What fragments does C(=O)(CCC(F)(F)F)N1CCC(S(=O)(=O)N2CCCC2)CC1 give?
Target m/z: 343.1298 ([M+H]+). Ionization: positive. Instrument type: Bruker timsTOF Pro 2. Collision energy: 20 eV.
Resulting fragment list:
208.0951[1.00] C9H13F3NO+ / 84.0818[0.39] C5H10N+ / 343.1305[0.35] C13H22F3N2O3S+ / 148.0432[0.10] C5H10NO2S+ / 188.0886[0.03] C9H12F2NO+.
Ion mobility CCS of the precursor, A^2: 169.6
